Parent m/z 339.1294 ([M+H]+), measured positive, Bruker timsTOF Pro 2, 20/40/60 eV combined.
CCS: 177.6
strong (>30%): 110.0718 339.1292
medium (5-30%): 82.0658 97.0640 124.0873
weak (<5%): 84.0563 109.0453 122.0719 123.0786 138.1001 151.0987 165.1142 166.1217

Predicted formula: C15H19FN4O2S
Identify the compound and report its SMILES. Cc1cc(F)cc(S(=O)(=O)N2CCC(c3nncn3C)CC2)c1
